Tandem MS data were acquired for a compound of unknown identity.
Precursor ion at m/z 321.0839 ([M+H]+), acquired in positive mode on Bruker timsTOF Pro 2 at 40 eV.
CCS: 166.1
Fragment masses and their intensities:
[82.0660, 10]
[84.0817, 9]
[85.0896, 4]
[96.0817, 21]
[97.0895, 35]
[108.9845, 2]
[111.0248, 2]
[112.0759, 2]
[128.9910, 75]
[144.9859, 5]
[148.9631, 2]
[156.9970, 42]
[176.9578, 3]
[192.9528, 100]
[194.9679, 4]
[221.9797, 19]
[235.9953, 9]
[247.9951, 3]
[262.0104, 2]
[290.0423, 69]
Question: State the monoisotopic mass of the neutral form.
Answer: 320.0762
Question: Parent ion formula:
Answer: C13H19ClFN2O2S+
Question: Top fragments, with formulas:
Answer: 290.0423 C12H14ClFNO2S+, 192.9528 C6H3ClFO2S+, 97.0895 C6H11N+
Question: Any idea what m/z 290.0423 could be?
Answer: C12H14ClFNO2S+
Question: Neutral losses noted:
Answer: CH5N (methylamine) to 290.0423
Question: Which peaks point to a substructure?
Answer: 84.0817 = tetrahydropyridinium (piperidine type)
Question: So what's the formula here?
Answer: C13H18ClFN2O2S
Question: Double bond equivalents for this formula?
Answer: 5
Question: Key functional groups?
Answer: secondary amine, sulfonamide, benzene ring, piperidine, aryl fluoride, aryl chloride
Question: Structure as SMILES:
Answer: CNCC1CCN(S(=O)(=O)c2cc(F)ccc2Cl)CC1
